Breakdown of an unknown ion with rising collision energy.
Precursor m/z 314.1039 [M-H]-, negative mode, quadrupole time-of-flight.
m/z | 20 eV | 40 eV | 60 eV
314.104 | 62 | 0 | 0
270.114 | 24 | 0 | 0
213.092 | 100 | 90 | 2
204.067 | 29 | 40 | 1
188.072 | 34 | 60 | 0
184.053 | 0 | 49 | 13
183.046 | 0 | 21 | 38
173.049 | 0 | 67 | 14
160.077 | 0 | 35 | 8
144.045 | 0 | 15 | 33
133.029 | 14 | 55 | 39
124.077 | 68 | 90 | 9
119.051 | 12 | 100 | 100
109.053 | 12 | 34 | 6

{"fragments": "270.114 C16H16NO3-; 204.067 C11H10NO3-; 188.072 C11H10NO2-; 173.049 C10H7NO2-; 160.077 C10H10NO-; 144.045 C9H6NO-; 133.029 C8H5O2-; 124.077 C7H10NO-", "formula": "C17H17NO5", "smiles": "Cc1oc(CN(C)C(=O)C2COc3ccccc32)cc1C(=O)O"}
